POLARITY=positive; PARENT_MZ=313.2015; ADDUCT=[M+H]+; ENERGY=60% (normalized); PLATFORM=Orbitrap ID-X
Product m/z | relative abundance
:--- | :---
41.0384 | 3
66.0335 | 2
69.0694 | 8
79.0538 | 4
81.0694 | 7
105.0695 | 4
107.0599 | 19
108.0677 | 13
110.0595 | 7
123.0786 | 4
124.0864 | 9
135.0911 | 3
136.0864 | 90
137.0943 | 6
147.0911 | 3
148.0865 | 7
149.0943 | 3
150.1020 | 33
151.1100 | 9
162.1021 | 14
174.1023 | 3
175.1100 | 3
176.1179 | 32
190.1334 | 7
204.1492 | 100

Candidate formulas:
C10H28N6O3S (-0.4 ppm), C8H22F2N10O (-1.2 ppm), C11H21FN10 (+2.4 ppm), C18H24N4O (-2.5 ppm); 11 CHNOPSFCl formulas within 5 ppm
What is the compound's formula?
C18H24N4O
Interpreted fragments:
204.1492 C12H18N3+; 150.1020 C8H12N3+; 136.0864 C7H10N3+
Translate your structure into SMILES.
Cc1cc(N2CCC(COc3ccncc3C)CC2)nc(C)n1
